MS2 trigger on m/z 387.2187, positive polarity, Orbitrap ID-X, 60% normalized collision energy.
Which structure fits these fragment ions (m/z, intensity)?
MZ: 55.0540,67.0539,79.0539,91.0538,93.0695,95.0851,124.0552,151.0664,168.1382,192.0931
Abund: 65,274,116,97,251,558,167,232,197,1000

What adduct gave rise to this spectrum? [M+H]+. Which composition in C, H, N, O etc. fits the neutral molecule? C21H27FN4O2. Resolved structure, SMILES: Cc1cc(NC(=O)CNC2CCCC23CCOCC3)n(-c2ccc(F)cc2)n1.
